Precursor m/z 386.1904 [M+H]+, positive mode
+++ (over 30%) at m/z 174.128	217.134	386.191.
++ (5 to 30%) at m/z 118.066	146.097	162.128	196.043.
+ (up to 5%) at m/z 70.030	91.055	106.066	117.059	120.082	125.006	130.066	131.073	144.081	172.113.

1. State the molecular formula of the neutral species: C21H27N3O2S
2. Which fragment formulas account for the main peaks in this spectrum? 217.134 C13H17N2O+, 174.128 C12H16N+, 162.128 C11H16N+, 146.097 C10H12N+, 118.066 C8H8N+
3. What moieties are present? aniline nitrogen, urea, benzene ring, piperidine, morpholine, thiophene
4. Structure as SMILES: C1(c2ccsc2)CN(C(=O)NCc2ccccc2N2CCCCC2)CCO1
5. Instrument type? Bruker timsTOF Pro 2
6. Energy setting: stepped 20/40/60 eV
7. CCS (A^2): 194.7
